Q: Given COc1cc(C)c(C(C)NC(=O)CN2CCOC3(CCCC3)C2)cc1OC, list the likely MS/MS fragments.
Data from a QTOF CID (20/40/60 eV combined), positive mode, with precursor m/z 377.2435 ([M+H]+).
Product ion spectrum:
high (above 30% of base peak): 179.107 [C11H15O2+] | mid (5-30%): 149.060 [C9H9O2+]; 164.084 [C10H12O2+]; 377.244 [C21H33N2O4+] | low (below 5%): 91.054 [C7H7+]; 117.070 [C9H9+]; 119.086 [C9H11+]; 121.065 [C8H9O+]; 135.081 [C9H11O+]; 147.081 [C10H11O+]; 148.088 [C10H12O+]; 154.123 [C9H16NO+]
CCS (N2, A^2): 194.4
